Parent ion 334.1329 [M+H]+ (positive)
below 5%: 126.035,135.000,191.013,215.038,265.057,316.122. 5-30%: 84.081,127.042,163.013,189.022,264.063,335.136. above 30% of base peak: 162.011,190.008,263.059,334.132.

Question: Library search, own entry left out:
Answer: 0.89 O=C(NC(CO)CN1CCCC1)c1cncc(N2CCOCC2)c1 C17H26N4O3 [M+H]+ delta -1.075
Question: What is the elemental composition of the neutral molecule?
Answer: C17H20ClN3O2
Question: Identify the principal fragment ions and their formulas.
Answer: 263.059 C13H12ClN2O2+; 190.008 C10H5ClNO+; 162.011 C9H5ClN+
Question: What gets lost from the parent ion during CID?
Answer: C4H9N (pyrrolidine) to 263.059
Question: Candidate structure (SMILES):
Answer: O=C(NC(CO)CN1CCCC1)c1ccnc2cc(Cl)ccc12
Question: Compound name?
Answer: 7-chloro-N-[1-hydroxy-3-(pyrrolidin-1-yl)propan-2-yl]quinoline-4-carboxamide
Question: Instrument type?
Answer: Bruker timsTOF Pro 2
Question: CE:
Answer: stepped 20/40/60 eV
